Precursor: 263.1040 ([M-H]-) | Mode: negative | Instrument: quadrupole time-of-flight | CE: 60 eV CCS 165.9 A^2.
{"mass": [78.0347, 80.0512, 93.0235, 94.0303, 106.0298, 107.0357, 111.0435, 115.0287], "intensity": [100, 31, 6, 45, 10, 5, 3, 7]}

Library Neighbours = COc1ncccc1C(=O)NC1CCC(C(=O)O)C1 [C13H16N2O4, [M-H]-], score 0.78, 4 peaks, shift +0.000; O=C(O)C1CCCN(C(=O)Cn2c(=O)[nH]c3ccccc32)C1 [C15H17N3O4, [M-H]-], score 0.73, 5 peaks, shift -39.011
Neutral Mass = 264.1110
Formula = C13H16N2O4
Groups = carboxylic acid, amide, methoxy, pyridine
Smiles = COc1ncccc1C(=O)NC(C)(C(=O)O)C1CC1
Name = 2-cyclopropyl-2-[(2-methoxypyridin-3-yl)formamido]propanoic acid
